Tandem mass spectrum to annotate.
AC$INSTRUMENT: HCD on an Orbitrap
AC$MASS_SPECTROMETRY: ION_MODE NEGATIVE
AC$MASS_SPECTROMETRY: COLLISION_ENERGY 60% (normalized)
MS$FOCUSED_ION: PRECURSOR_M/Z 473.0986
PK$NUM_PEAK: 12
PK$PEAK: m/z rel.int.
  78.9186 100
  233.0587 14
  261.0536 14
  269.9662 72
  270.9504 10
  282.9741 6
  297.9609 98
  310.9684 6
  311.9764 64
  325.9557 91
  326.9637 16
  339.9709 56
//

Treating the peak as [M-H]- leaves a neutral of 473.0986 + 1.0073 = 474.1059 Da.
Elemental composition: C22H24BrFN4O2, -1.7 ppm, RDBE 12.
Key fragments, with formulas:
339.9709 C15H7BrN3O2-, loss of C7H16FN
326.9637 C14H6BrN3O2-, loss of C8H17FN
325.9557 C14H5BrN3O2-, loss of C8H18FN
311.9764 C14H7BrN3O-, loss of C8H16FNO
78.9186 Br-, loss of C22H23FN4O2; bromide
For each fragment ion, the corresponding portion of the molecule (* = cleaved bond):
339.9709 *Oc1cc2ncnc(Nc3ccc(Br)cc3*)c2cc1OC
Matched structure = Vandetanib, C22H24BrFN4O2, COc1cc2c(Nc3ccc(Br)cc3F)ncnc2cc1OCC1CCN(C)CC1
